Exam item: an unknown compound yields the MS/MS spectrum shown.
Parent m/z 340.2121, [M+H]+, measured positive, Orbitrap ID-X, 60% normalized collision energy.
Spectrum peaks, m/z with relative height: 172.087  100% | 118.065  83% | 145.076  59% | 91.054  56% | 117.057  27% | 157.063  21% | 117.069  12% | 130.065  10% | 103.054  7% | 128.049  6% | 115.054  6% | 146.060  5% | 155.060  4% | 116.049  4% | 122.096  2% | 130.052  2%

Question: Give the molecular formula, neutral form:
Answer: C19H25N5O
Question: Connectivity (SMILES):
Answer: CC(NCCCC1(C#N)CCOCC1)c1ccc(-n2cncn2)cc1
